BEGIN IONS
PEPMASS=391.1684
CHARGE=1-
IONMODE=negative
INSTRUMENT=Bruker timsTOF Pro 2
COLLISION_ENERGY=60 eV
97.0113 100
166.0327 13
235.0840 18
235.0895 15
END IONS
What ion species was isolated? [M+HCOO]-
Calc. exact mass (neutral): 346.1715
Molecular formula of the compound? C19H26N2O2S
For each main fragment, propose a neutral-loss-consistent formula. 235.0895 C12H15N2OS-; 166.0327 C8H8NOS-; 97.0113 C5H5S-
Structure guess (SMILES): Cc1cc(C(=O)NC2CC3CN(C(=O)CC4CC4(C)C)CC32)cs1
